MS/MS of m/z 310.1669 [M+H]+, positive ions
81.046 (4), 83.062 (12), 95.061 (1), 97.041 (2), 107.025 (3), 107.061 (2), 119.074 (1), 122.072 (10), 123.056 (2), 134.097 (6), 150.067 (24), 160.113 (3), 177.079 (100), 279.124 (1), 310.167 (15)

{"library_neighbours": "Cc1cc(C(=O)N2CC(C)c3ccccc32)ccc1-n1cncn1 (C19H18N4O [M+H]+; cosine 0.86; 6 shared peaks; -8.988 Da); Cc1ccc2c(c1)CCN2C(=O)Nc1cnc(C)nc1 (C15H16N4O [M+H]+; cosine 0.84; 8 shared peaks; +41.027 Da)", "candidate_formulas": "C14H28FNOS2 (0.0 ppm), C17H19N5O (+2.1 ppm), C13H24FNO6 (+2.8 ppm), C14H23N5OS (-8.8 ppm), C14H29ClNO2P (-9.1 ppm); 22 CHNOPSFCl formulas within 10 ppm", "formula": "C17H19N5O", "fragments": "177.079 C8H9N4O+; 134.097 C9H12N+; 83.062 C4H7N2+", "rdbe": "11", "groups": "tertiary amine; benzene ring; piperazine; pyrimidine", "smiles": "Cc1noc2ncnc(N3CCN(C)CC3c3ccccc3)c12", "instrument": "Bruker timsTOF Pro 2", "collision_energy": "20/40/60 eV combined", "ccs": "171.9"}
